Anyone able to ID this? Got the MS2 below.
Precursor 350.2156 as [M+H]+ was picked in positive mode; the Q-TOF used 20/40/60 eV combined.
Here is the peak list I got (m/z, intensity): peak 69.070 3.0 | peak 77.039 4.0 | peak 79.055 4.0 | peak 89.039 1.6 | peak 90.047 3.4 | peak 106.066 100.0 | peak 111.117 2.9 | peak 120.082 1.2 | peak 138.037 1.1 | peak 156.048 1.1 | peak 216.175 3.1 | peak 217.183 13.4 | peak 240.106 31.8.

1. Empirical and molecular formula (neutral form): C20H31NO2S
2. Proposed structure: O=S(Cc1cccc(NC2CCCCCCC2)c1)C1CCOCC1
3. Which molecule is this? N-{3-[(oxane-4-sulfinyl)methyl]phenyl}cyclooctanamine
